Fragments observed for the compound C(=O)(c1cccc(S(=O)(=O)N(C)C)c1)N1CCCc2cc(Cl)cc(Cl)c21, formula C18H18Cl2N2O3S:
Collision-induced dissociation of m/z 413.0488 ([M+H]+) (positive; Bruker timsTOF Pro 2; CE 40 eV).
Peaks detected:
mz,intensity,formula
105.034,229,C7H5O+
121.029,95,
130.066,111,C9H8N+
131.073,179,C9H9N+
166.042,121,C9H9ClN+
168.996,598,C7H5O3S+
184.043,37,C8H10NO2S+
212.038,999,C9H10NO3S+
244.053,951,
249.983,264,
269.061,62,
270.062,40,
286.018,47,C16H10Cl2N+
304.029,167,C16H12Cl2NO+
377.072,37,C18H18ClN2O3S+
